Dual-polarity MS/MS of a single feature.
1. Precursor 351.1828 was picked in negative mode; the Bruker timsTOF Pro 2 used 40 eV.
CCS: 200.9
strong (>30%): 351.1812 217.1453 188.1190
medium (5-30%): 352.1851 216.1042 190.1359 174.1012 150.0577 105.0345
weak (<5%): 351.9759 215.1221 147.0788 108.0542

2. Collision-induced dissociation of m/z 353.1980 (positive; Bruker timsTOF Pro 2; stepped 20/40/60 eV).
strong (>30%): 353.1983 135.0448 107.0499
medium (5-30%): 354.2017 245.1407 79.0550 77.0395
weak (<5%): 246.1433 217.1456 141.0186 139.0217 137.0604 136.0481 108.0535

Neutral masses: 352.1901 from 351.1828 as [M-H]-; 352.1907 from 353.1980 as [M+H]+.
Formula	C20H24N4O2
Fragments	from the [M+H]+ precursor, 245.1407 C13H17N4O+; 135.0448 C8H7O2+; 107.0499 C7H7O+; 79.0550 C6H7+; 77.0395 C6H5+
Smiles	c1(C2CN(C(=O)c3ccoc3C3CC3)CC2C2CC2)nc(C2CC2)n[nH]1
